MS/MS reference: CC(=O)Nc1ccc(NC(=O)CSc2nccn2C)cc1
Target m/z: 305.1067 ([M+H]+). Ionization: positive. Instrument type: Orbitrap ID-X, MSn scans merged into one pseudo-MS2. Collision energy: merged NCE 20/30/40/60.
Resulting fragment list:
155.027/1.00(C6H7N2OS+) 127.032/0.53(C5H7N2S+) 71.990/0.39(C2H2NS+) 305.107/0.28(C14H17N4O2S+) 113.017/0.24(C4H5N2S+) 82.052/0.14(C4H6N2+) 83.060/0.14(C4H7N2+) 95.060/0.13 121.076/0.08(C7H9N2+) 287.096/0.06(C14H15N4OS+) 42.034/0.05(C2H4N+) 132.068/0.05(C8H8N2+)
